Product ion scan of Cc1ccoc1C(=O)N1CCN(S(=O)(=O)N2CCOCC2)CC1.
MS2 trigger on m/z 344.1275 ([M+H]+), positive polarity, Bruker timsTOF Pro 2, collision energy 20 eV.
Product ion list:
* {109.0290, 85.9} "C6H5O2+"
* {114.0561, 10.8}
* {196.0985, 3.0}
* {262.0864, 23.2} "C9H16N3O4S+"
* {344.1286, 100.0} "C14H22N3O5S+"
CCS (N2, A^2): 173.8
